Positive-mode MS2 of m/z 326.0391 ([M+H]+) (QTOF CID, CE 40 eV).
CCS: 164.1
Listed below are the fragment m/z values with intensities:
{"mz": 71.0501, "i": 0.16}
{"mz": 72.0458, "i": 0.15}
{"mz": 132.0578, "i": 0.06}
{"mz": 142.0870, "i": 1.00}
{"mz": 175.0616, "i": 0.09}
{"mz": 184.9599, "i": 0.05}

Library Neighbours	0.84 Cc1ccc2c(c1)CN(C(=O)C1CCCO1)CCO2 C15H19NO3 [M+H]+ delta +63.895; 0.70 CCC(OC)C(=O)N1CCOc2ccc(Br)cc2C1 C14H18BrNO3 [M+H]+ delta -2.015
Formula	C14H16BrNO3
Smiles	O=C(C1CCCO1)N1CCOc2cc(Br)ccc2C1
